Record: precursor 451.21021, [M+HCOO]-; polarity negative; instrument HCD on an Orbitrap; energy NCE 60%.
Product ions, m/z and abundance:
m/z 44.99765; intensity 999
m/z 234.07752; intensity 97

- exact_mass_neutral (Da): 406.2117
- Predicted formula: C22H26N6O2
- State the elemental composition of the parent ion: C23H27N6O4-
- Report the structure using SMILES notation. CC(C)OCCCNC(=O)CCc1nnc2c3cc(-c4ccccc4)nn3ccn12
